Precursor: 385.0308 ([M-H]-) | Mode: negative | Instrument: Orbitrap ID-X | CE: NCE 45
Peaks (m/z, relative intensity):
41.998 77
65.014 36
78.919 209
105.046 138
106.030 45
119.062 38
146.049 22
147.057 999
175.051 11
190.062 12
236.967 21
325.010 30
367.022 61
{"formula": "C17H15BrN4O2", "smiles": "CC(=NNC(=O)c1cc(-c2ccc(C)o2)[nH]n1)c1ccc(Br)cc1"}
